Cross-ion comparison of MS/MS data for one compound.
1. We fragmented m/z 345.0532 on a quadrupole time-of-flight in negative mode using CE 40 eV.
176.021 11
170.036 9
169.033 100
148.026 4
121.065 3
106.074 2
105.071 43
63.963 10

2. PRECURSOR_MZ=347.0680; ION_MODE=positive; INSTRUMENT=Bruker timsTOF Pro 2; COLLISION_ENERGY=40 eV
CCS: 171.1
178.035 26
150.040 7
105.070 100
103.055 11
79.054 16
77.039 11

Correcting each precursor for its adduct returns 346.0605 from 345.0532 as [M-H]-, 346.0607 from 347.0680 as [M+H]+.
- Formula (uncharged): C14H13F3N2O3S
- Write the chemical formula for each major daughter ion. from the [M+H]+ precursor, 105.070 C8H9+; 103.055 C8H7+; 77.039 C6H5+
- What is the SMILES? Cc1ccc(C)c(S(=O)(=O)Nc2cc(C(F)(F)F)c[nH]c2=O)c1
- Give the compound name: 2,5-dimethyl-N-[2-oxo-5-(trifluoromethyl)-1,2-dihydropyridin-3-yl]benzene-1-sulfonamide
